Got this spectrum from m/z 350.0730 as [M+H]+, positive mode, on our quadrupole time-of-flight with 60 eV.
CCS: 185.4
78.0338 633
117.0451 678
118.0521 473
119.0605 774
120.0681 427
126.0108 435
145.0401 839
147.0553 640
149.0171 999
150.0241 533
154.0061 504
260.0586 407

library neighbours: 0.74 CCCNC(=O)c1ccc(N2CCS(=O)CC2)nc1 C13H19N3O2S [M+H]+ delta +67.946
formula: C16H16ClN3O2S
groups: amide; benzene ring; pyridine; aryl chloride
smiles: O=C(Nc1cccc(Cl)c1)c1ccc(N2CCS(=O)CC2)nc1
